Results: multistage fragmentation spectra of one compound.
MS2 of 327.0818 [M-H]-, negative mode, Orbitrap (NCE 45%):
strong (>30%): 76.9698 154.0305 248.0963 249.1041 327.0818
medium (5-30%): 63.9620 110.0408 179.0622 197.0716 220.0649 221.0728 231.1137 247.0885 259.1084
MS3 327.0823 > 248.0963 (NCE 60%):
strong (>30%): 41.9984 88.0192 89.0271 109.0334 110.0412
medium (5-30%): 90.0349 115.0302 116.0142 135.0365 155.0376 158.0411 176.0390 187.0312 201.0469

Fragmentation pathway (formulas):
C14H16FN2O4S- -(CH3O2S)-> C13H13FN2O2-
{"formula": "C14H17FN2O4S", "smiles": "CS(=O)(=O)Nc1cc(C(=O)N2CCOCC23CC3)ccc1F"}
